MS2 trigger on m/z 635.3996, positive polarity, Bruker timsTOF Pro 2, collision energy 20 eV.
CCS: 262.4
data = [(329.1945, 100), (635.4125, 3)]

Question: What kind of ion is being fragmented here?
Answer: [2M+Na]+
Question: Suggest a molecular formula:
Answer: C16H26N4O2
Question: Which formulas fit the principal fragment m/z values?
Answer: 329.1945 C16H26N4NaO2+
Question: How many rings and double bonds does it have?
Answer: 6
